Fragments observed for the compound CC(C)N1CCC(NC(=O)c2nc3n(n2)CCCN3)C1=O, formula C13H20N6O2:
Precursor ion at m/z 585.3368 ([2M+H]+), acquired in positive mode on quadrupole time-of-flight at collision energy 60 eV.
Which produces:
84.0447=0.48
124.0756=0.08
126.0917=1.00
150.0774=0.20
151.0610=0.28
194.1039=0.05
205.1203=0.03
233.1142=0.03
233.1519=0.03
247.1662=0.22
251.1258=0.03
275.1622=0.46
293.1718=0.32
Collision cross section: 246.7
